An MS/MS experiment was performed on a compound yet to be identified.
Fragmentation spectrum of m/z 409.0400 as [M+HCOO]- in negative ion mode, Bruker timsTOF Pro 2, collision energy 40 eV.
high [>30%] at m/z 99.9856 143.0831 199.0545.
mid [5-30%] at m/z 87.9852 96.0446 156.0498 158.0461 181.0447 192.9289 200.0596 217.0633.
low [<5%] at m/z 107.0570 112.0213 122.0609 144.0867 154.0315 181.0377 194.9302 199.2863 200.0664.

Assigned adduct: [M+HCOO]-. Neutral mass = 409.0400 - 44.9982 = 364.0418 Da.
Of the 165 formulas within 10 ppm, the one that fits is C14H18Cl2N2O3S (+0.8 ppm, RDBE 6).
Identify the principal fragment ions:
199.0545 C8H11N2O2S-, loss of C7H8Cl2O3
192.9289 C6H3Cl2OS-, loss of C9H16N2O4
181.0447 C8H9N2OS-, loss of C7H10Cl2O4
156.0498 C7H10NOS-, loss of C8H9Cl2NO4
143.0831 C6H11N2O2-, loss of C9H8Cl2O3S
What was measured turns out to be Clc1ccc(Cl)c(S(=O)CCN2CCC(O)(C(N)=O)CC2)c1, i.e. C14H18Cl2N2O3S.
